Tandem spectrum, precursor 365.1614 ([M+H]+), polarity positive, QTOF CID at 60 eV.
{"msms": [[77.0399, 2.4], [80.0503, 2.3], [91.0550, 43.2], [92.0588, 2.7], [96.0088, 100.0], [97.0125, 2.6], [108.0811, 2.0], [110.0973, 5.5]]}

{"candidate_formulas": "C20H20N4O3 (+1.6 ppm), C18H25N2O4P (-2.9 ppm), C10H21ClF4N8 (+7.5 ppm), C18H19F3N4O (+8.3 ppm), C13H27ClF2N2O5 (-9.7 ppm); 83 CHNOPSFCl formulas within 10 ppm", "formula": "C20H20N4O3", "precursor_ion": "C20H21N4O3+", "rdbe": "13", "smiles": "O=C(c1cocn1)N1CC2CCCC2(c2nc(Cc3ccccc3)no2)C1"}
